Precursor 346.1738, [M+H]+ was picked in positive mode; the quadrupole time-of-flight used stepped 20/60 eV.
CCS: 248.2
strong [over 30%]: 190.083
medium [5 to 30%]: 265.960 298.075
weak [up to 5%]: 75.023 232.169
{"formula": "C16H22F3N3O2", "smiles": "CN(Cc1ccccc1C(F)(F)F)C(=O)C(NC(N)=O)C(C)(C)C", "name": "2-(carbamoylamino)-N,3,3-trimethyl-N-{[2-(trifluoromethyl)phenyl]methyl}butanamide"}
